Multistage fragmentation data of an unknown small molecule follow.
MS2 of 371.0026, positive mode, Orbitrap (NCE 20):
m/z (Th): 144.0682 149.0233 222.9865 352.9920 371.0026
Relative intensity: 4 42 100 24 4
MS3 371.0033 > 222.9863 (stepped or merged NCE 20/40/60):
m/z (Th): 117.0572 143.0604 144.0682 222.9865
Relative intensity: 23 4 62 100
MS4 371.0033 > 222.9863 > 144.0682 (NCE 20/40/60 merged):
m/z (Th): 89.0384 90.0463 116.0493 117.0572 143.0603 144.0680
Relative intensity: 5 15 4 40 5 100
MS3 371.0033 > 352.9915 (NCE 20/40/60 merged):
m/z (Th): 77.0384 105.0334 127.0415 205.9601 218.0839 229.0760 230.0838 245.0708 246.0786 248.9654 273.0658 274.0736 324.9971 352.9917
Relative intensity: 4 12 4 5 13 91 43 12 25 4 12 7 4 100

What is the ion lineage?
C17H12BrN2O3+ -(C8H4O3)-> C9H8BrN2+ -(Br)-> C9H8N2+
C17H12BrN2O3+ -(H2O)-> C17H10BrN2O2+
Q: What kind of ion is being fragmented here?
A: [M+H]+
Q: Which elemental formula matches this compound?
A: C17H11BrN2O3
Q: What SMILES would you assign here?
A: O=C(O)c1ccccc1C(=O)Nc1ccc(Br)c2cccnc12
